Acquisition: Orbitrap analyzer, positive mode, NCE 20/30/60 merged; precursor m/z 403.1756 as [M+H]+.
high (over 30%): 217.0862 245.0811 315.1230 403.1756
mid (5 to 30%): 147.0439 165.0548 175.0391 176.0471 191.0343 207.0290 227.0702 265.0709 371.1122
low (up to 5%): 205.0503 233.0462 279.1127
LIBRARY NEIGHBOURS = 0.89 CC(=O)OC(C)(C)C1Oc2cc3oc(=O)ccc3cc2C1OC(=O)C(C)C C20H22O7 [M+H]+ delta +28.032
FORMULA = C22H26O7
FRAGMENTS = 315.1230 C18H19O5+, 245.0811 C14H13O4+, 227.0702 C14H11O3+, 217.0862 C13H13O3+, 191.0343 C10H7O4+
SMILES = CC(C)C(=O)OC1c2cc3ccc(=O)oc3cc2OC1C(C)(C)OC(=O)C(C)C
